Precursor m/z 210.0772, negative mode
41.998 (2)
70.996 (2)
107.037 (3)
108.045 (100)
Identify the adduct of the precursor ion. [M-H]-
Molecule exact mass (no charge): 211.0845
Candidate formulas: C10H13NO4 (+0.1 ppm), C8H15F2NOS (+1.1 ppm), C5H14ClN5O2 (+4.1 ppm)
Assigned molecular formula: C10H13NO4
RDBE: 5
Translate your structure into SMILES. c1(=O)cccc(C)n1CC(C)(O)C(=O)O
Instrument: Orbitrap ID-X
Which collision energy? NCE 60%
